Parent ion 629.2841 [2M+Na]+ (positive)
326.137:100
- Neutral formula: C17H21NO4
- Which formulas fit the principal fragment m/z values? 326.137 C17H21NNaO4+
- MS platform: Bruker timsTOF Pro 2
- Which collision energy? stepped 20/40/60 eV
- Collision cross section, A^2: 248.7
